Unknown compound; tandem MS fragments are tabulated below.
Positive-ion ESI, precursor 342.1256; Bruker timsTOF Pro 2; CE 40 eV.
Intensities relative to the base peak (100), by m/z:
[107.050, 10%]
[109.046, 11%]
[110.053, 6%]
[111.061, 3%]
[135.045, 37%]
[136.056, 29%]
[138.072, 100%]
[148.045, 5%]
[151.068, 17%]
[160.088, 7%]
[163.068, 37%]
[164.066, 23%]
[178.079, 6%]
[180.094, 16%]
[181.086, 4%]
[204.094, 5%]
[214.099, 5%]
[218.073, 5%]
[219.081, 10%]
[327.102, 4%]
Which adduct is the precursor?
[M+H]+
Determine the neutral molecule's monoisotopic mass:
341.1176
Composition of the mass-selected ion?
C18H17FN3O3+
Assign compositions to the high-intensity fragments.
218.073 C11H9FN3O+, 204.094 C11H11FN3+, 180.094 C9H11FN3+, 178.079 C9H9FN3+, 138.072 C8H9FN+, 136.056 C8H7FN+, 110.053 C7H7F+, 109.046 C7H6F+
The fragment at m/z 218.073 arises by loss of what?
C7H8O2
Top-ranked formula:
C18H16FN3O3
rdbe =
12
Top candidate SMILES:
Cc1cc(F)cc(NCc2noc(C3COc4ccccc4O3)n2)c1
